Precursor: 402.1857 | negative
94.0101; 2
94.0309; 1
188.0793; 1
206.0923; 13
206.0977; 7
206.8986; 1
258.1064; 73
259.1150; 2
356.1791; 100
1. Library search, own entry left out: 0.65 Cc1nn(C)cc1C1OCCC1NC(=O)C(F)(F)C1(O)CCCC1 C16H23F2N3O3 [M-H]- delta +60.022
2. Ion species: [M+HCOO]-
3. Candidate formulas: C17H25F2N3O3 (+3.1 ppm), C17H28FN3O2S (-3.2 ppm), C13H32N3O4PS (+6.7 ppm), C10H22F3N9O2 (+7.4 ppm), C15H24F5N3O (+9.9 ppm); 45 CHNOPSFCl formulas within 10 ppm
4. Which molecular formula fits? C17H25F2N3O3
5. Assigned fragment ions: 356.1791 C17H24F2N3O3-, 258.1064 C11H14F2N3O2-, 206.0923 C10H12N3O2-
6. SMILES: Cc1nn(C)cc1C1OCCC1NC(=O)C(F)(F)C1(O)CCCCC1
7. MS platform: Bruker timsTOF Pro 2
8. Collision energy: 20/40/60 eV combined
9. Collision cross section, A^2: 189.4
